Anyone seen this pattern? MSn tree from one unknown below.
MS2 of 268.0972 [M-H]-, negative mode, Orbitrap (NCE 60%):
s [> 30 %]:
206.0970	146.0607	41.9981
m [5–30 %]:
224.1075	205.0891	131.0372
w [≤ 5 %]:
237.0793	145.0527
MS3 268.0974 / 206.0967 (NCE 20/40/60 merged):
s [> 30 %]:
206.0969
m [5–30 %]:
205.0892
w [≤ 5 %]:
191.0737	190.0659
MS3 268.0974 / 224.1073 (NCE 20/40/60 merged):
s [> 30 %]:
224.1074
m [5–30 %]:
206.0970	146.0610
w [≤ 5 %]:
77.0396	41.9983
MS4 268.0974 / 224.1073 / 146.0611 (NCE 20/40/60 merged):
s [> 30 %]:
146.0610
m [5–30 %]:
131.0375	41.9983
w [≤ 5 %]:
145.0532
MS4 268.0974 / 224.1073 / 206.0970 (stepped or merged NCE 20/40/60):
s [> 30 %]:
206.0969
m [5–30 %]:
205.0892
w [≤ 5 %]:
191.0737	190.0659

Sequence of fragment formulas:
C16H14NO3-, minus CH2O3 gives C15H12N-
C16H14NO3-, minus CO2 gives C15H14NO-, minus C6H6 gives C9H8NO-
C16H14NO3-, minus CO2 gives C15H14NO-, minus H2O gives C15H12N-
Give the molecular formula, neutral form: C16H15NO3. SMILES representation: Cc1cccc(C)c1NC(=O)c1ccccc1C(=O)O. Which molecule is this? Ftaxilide.
